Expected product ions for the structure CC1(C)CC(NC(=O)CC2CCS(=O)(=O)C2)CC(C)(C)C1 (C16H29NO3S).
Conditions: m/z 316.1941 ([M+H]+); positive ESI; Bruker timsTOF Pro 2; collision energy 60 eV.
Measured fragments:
133.0322 999 C5H9O2S+
83.0863 361 C6H11+
84.0450 214 C4H6NO+
161.0274 146 C6H9O3S+
97.0112 63
222.1847 42
79.0547 27 C6H7+
81.0708 27 C6H9+
69.0702 25 C5H9+
123.1181 24 C9H15+
115.0223 24 C5H7OS+
